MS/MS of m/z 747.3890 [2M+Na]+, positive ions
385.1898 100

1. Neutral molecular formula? C20H27FN2O3
2. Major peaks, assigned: 385.1898 C20H27FN2NaO3+
3. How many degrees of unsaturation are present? 8
4. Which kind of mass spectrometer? Bruker timsTOF Pro 2
5. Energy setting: 40 eV
6. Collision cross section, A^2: 274.1
